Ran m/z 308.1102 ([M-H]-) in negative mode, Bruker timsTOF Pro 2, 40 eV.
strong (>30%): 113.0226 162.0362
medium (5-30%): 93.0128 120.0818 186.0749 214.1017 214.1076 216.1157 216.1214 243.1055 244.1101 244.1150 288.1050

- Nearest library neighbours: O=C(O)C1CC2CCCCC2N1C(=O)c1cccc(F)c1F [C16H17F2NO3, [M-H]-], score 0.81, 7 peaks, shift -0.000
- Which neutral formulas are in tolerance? C16H17F2NO3 (-0.6 ppm), C10H19N3O8 (+0.8 ppm), C11H17F6NO2 (+3.7 ppm), C14H16F5NO (+7.3 ppm); 35 CHNOPSFCl formulas within 10 ppm
- State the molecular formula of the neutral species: C16H17F2NO3
- Structure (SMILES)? Fc1ccc(F)cc1C(=O)N1C(C(=O)O)CC2CCCCC21
